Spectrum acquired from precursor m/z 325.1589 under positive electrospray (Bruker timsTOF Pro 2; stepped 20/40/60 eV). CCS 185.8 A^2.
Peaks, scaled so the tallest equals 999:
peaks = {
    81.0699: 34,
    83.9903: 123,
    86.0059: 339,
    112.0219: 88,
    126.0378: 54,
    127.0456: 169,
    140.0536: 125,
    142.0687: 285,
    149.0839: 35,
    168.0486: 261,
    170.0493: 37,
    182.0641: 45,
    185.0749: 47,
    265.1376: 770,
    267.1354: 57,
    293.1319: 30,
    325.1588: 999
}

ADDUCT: [M+H]+
CANDIDATE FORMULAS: C16H24N2O3S (+2.7 ppm), C15H29ClO3S (-3.0 ppm), C10H25N6O2PS (+5.8 ppm), C11H22F2N6OS (-8.5 ppm), C15H23F3O4 (-9.9 ppm); 39 CHNOPSFCl formulas within 10 ppm
FORMULA: C16H24N2O3S
PRECURSOR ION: C16H25N2O3S+
FRAGMENTS: 265.1376 C14H21N2OS+, 168.0486 C8H10NOS+, 142.0687 C7H12NS+, 140.0536 C7H10NS+, 127.0456 C6H9NS+, 126.0378 C6H8NS+, 86.0059 C3H4NS+, 83.9903 C3H2NS+
RDBE: 6
SMILES: COC(=O)C1(NC(=O)c2cnc(C(C)(C)C)s2)CCCCC1
NAME: methyl 1-(2-tert-butyl-1,3-thiazole-5-amido)cyclohexane-1-carboxylate
